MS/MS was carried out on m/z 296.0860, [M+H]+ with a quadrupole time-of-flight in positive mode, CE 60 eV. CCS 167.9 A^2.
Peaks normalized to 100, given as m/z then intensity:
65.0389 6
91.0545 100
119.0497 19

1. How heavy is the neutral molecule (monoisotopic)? 295.0779
2. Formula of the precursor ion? C16H14N3OS+
3. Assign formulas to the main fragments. 119.0497 C8H7O+, 91.0545 C7H7+
4. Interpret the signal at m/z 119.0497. C8H7O+
5. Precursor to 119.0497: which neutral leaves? C8H7N3S
6. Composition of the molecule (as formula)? C16H13N3OS
7. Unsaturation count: 12
8. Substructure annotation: amide; benzene ring
9. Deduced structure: Cc1ccc(C(=O)Nc2nc(-c3ccccc3)ns2)cc1
